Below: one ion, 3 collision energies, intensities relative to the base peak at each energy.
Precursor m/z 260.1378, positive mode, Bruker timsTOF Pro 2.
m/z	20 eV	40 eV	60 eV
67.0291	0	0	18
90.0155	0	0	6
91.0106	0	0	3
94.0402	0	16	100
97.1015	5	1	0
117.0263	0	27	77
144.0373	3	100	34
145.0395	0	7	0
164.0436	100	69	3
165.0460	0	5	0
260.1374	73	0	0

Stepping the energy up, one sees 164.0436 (C5H5F3N3+) lose its lead to 94.0402 (C4H4N3+).
Adduct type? [M+H]+. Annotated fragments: 164.0436 C5H5F3N3+; 144.0373 C5H4F2N3+; 94.0402 C4H4N3+. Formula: C12H16F3N3. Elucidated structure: FC(F)(F)c1ccnc(NC2CCCCCC2)n1.
